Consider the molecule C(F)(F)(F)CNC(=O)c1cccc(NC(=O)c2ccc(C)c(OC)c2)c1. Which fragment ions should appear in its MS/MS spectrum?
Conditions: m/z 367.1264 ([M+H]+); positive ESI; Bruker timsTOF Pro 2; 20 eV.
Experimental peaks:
m/z:123.0813, RelativeIntensity:7
m/z:149.0604, RelativeIntensity:22
m/z:245.0546, RelativeIntensity:17
m/z:268.0983, RelativeIntensity:95
m/z:367.1278, RelativeIntensity:100
